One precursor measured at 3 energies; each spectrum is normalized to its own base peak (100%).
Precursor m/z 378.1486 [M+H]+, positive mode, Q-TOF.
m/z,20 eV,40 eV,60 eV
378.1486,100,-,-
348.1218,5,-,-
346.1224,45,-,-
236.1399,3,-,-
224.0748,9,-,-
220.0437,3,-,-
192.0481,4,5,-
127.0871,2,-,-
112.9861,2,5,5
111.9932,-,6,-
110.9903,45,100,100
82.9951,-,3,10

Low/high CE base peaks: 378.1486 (C18H24N3O4S+) / 110.9903 (C5H3OS+).
Q: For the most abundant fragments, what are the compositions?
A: 346.1224 C17H20N3O3S+; 110.9903 C5H3OS+; 82.9951 C4H3S+
Q: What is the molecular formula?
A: C18H23N3O4S
Q: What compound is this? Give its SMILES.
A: COC1(c2nc(C3CCOCC3)no2)CCN(C(=O)c2ccsc2)CC1
